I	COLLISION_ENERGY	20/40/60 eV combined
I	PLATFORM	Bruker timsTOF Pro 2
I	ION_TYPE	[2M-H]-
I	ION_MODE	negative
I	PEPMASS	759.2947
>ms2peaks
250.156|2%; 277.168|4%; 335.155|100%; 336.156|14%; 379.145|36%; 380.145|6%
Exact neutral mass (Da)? 380.1518. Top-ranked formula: C17H24N4O4S. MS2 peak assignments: 335.155 C16H23N4O2S-. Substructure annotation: carboxylic acid, amide, urea, piperidine, pyrrolidine, thiazole. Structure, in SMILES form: C1C(C(=O)NC(C)c2ncc(C(=O)O)s2)CCCN1C(=O)N1CCCC1.
